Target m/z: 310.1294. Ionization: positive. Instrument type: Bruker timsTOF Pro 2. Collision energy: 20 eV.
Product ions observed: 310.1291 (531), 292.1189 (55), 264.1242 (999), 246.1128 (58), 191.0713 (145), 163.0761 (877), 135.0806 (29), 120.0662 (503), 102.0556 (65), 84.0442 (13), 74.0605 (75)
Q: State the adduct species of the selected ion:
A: [M+H]+
Q: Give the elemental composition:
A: C15H19NO6
Q: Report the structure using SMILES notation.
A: COc1ccc2c(c1)CC(C(=O)NCC(C)(O)C(=O)O)CO2
